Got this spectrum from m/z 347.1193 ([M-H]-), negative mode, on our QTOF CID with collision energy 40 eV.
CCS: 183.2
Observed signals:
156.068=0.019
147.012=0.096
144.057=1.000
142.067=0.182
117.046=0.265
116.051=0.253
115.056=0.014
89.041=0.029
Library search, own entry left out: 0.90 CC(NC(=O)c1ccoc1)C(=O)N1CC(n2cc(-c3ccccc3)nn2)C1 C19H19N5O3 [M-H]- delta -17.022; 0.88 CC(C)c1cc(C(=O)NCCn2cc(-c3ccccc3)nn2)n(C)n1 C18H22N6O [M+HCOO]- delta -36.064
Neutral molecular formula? C16H20N4O3S
Determine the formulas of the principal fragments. 147.012 C5H7O3S-; 144.057 C8H6N3-
Deduced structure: CC(C)S(=O)(=O)CC(=O)N1CC(n2cc(-c3ccccc3)nn2)C1
